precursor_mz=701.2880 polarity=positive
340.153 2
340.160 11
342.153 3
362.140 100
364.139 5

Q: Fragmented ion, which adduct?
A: [2M+Na]+
Q: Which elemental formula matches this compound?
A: C17H25NO4S
Q: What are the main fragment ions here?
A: 362.140 C17H25NNaO4S+
Q: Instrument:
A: Bruker timsTOF Pro 2
Q: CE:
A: 40 eV
Q: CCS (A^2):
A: 263.5
